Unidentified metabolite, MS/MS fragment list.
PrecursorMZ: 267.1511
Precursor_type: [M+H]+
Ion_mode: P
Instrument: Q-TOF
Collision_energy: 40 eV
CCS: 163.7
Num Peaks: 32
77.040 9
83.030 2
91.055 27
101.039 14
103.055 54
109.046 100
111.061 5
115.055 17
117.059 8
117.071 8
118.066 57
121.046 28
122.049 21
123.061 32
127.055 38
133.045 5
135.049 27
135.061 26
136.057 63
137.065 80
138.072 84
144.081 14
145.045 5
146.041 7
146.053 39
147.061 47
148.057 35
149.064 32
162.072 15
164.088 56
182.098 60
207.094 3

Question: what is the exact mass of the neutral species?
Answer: 266.1431
Question: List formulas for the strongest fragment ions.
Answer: 182.098 C10H13FNO+; 164.088 C10H11FN+; 147.061 C10H8F+; 146.053 C10H7F+; 138.072 C8H9FN+; 137.065 C8H8FN+; 136.057 C8H7FN+; 109.046 C7H6F+
Question: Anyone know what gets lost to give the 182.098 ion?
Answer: C4H7NO
Question: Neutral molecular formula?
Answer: C14H19FN2O2
Question: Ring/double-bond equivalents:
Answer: 6
Question: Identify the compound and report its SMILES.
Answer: CC(C)NC(=O)N1CCOC(c2cccc(F)c2)C1
